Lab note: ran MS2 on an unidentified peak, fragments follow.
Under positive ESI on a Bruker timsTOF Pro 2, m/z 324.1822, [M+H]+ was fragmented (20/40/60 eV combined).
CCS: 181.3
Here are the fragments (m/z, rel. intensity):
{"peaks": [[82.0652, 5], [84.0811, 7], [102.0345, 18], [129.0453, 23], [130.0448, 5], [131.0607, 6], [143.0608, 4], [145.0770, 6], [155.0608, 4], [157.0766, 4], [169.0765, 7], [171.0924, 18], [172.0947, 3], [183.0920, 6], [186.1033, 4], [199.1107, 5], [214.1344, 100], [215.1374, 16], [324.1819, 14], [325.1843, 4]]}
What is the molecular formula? C18H21N5O
Which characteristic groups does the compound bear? tertiary amine, aniline nitrogen, nitrile, benzene ring
Report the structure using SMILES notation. c1(N2CCCN(Cc3noc(C4CC4)n3)CC2)ccc(C#N)cc1
